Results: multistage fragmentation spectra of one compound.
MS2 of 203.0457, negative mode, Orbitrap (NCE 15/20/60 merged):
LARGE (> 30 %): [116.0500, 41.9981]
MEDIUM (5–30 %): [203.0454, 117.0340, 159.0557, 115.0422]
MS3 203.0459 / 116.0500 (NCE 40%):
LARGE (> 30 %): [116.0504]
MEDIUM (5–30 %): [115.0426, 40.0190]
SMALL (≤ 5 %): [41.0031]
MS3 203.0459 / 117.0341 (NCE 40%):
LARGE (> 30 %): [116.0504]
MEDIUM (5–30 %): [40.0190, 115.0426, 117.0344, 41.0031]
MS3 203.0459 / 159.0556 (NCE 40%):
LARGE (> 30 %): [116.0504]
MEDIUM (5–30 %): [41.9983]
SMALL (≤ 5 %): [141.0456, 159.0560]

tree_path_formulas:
C10H7N2O3-, minus C2HNO3 gives C8H6N-
C10H7N2O3-, minus C2H2N2O2 gives C8H5O-
C10H7N2O3-, minus CO2 gives C9H7N2O-
Anyone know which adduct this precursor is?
[M-H]-
Which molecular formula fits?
C10H8N2O3
Putative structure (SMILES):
N1=C(C(=O)O)C(c2ccccc2)C(=O)N1
